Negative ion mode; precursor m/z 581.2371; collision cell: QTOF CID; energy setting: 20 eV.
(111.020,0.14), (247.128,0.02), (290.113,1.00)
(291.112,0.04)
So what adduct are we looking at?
[2M-H]-
What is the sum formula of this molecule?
C14H17N3O4
Give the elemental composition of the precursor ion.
C28H33N6O8-
Annotated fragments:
290.113 C14H16N3O4-; 111.020 C4H3N2O2-
Key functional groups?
carboxylic acid; amide; furan; imidazole
Elucidated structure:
CC(C)c1ccoc1C(=O)NCCn1cnc(C(=O)O)c1
Compound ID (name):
1-(2-{[3-(propan-2-yl)furan-2-yl]formamido}ethyl)-1H-imidazole-4-carboxylic acid
